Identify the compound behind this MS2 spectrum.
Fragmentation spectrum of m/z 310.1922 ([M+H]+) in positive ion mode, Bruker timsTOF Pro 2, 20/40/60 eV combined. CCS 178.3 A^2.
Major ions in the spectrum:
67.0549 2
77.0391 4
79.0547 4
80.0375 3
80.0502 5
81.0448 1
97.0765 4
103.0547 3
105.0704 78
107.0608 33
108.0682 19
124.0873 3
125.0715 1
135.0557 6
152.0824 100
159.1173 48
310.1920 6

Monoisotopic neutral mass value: 309.1841
Looking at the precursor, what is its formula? C19H24N3O+
Annotate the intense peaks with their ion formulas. 159.1173 C12H15+; 152.0824 C7H10N3O+; 135.0557 C7H7N2O+; 108.0682 C6H8N2+; 107.0608 C6H7N2+; 105.0704 C8H9+; 80.0502 C5H6N+; 79.0547 C6H7+
What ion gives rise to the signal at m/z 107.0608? C6H7N2+
Determine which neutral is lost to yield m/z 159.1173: C7H9N3O
Structurally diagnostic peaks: 77.0391 = phenyl
Formula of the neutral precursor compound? C19H23N3O
Degree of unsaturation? 10
Contained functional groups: amide, benzene ring, pyrimidine
Annotated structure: Cc1cccc(C2(NC(=O)C(C)c3cncnc3)CCCC2)c1
